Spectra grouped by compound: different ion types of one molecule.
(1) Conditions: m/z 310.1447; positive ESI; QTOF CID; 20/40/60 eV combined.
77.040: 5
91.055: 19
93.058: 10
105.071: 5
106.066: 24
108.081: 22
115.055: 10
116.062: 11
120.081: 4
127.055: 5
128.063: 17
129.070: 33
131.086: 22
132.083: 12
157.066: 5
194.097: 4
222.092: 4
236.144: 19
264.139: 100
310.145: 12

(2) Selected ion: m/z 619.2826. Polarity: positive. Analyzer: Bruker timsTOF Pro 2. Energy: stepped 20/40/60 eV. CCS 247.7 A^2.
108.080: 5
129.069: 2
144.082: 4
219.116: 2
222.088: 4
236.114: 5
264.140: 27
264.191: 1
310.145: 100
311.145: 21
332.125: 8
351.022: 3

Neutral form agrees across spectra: 309.1374 from 310.1447 as [M+H]+, 309.1377 from 619.2826 as [2M+H]+.
formula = C19H19NO3
fragments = from the [M+H]+ precursor, 264.139 C18H18NO+; 131.086 C10H11+; 129.070 C10H9+; 108.081 C7H10N+; 106.066 C7H8N+
smiles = O=C(O)Cc1cccc(NC(=O)Cc2cccc(C3CC3)c2)c1
name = 2-{3-[2-(3-cyclopropylphenyl)acetamido]phenyl}acetic acid
